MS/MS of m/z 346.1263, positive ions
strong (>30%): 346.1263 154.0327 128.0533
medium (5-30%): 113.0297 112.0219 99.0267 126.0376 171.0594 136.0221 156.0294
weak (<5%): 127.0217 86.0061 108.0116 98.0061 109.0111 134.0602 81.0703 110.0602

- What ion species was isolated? [M+H]+
- Neutral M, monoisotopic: 345.1181
- Top-ranked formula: C14H23N3O3S2
- Note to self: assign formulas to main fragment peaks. 154.0327 C7H8NOS+, 128.0533 C6H10NS+, 126.0376 C6H8NS+, 113.0297 C5H7NS+, 112.0219 C5H6NS+
- Structure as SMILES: CC(C)c1ncsc1C(=O)NC1CCCC1CNS(C)(=O)=O
- Molecule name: N-[2-(methanesulfonamidomethyl)cyclopentyl]-4-(propan-2-yl)-1,3-thiazole-5-carboxamide
- MS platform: Bruker timsTOF Pro 2
- Energy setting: stepped 20/40/60 eV
- CCS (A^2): 176.3
